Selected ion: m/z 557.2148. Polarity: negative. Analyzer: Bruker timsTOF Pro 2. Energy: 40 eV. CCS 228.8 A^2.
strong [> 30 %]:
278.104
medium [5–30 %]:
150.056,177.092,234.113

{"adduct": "[2M-H]-", "formula": "C14H17NO5", "fragments": "278.104 C14H16NO5-, 234.113 C13H16NO3-, 177.092 C11H13O2-, 150.056 C8H8NO2-", "smiles": "O=C(O)CNC(=O)c1cccc(OCC2CCCO2)c1"}
